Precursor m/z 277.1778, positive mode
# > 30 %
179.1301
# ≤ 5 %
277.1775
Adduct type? [M+H]+
Which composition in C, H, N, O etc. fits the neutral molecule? C13H20N6O
Double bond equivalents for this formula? 7
Candidate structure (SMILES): CCc1noc(CN2CCCC(Cn3cncn3)C2)n1
Instrument: Bruker timsTOF Pro 2
Collision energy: 20 eV
Collision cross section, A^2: 163.5
